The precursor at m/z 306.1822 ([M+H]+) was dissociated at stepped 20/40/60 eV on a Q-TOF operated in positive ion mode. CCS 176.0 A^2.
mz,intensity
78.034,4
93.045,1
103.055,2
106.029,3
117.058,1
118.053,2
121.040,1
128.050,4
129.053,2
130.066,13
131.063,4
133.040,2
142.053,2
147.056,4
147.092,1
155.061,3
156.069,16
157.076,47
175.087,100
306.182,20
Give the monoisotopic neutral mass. 305.1739. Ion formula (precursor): C16H24N3O3+. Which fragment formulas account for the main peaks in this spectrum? 175.087 C10H11N2O+; 157.076 C10H9N2+; 156.069 C10H8N2+; 147.056 C8H7N2O+; 130.066 C9H8N+. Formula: C16H23N3O3. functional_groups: carboxylic acid; amide; pyridine; pyrrolidine. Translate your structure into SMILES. CC(C)CC(NC(=O)c1cccnc1N1CCCC1)C(=O)O.
